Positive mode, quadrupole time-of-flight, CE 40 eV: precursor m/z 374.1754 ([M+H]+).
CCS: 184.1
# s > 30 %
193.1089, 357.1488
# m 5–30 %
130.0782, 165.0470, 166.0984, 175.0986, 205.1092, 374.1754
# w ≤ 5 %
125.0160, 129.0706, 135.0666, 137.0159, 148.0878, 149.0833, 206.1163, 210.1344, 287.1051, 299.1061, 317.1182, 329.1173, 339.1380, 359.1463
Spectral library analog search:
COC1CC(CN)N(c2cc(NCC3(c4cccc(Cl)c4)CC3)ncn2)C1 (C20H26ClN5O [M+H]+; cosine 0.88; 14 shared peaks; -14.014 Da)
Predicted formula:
C19H24ClN5O
What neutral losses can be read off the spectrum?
H3N (ammonia) to 357.1488
What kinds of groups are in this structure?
alcohol; primary amine; benzene ring; pyrrolidine; pyrimidine; aryl chloride
Propose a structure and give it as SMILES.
NCC1CC(O)CN1c1cc(NCC2(c3cccc(Cl)c3)CC2)ncn1
